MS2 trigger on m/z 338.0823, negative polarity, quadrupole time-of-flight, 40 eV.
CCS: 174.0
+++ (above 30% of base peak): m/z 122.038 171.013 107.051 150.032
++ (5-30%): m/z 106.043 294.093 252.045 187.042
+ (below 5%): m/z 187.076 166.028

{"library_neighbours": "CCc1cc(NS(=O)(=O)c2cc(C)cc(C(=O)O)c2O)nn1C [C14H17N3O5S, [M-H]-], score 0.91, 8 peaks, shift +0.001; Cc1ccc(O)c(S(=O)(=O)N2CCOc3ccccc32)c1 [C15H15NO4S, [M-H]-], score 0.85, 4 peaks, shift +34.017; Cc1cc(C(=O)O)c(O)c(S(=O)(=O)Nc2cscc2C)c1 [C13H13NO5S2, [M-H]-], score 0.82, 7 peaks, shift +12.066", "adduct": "[M-H]-", "candidate_formulas": "C14H17N3O5S (+2.0 ppm), C12H19FNO7P (+3.7 ppm), C13H20F2NO3PS (+7.7 ppm); 86 CHNOPSFCl formulas within 10 ppm", "formula": "C14H17N3O5S", "fragments": "294.093 C13H16N3O3S-; 171.013 C7H7O3S-; 107.051 C7H7O-", "neutral_losses": "CO2 (carbon dioxide) to 294.093", "groups": "carboxylic acid, phenol, sulfonamide, benzene ring, pyrazole", "smiles": "n1(C(C)C)ccc(NS(=O)(=O)c2cc(C)cc(C(=O)O)c2O)n1", "name": "2-hydroxy-5-methyl-3-{[1-(propan-2-yl)-1H-pyrazol-3-yl]sulfamoyl}benzoic acid"}
